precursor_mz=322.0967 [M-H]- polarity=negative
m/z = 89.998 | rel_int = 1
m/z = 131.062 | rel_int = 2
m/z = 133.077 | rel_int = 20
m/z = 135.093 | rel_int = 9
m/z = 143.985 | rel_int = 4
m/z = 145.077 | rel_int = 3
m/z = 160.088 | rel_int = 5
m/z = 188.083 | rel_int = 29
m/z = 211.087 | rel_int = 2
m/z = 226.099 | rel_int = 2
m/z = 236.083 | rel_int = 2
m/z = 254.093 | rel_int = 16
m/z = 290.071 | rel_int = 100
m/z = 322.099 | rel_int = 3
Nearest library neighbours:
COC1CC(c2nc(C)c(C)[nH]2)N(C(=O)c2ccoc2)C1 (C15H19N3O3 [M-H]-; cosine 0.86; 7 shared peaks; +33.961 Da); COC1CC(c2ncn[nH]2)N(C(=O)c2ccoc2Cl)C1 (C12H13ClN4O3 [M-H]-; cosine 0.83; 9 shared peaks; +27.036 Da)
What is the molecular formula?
C15H18ClN3O3
Identify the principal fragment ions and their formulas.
290.071 C14H13ClN3O2-, 254.093 C14H12N3O2-, 188.083 C10H10N3O-, 160.088 C9H10N3-, 143.985 C5H3ClNO2-, 135.093 C8H11N2-, 133.077 C8H9N2-
Which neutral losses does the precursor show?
CH4O (methanol) to 290.071
What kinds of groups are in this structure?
amide, methoxy, pyrrolidine, furan, imidazole, aryl chloride
Predicted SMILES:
COC1CC(c2nc(C)c(C)[nH]2)N(C(=O)c2ccc(Cl)o2)C1
Instrument:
Bruker timsTOF Pro 2
Energy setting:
stepped 20/40/60 eV
Collision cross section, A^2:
177.9
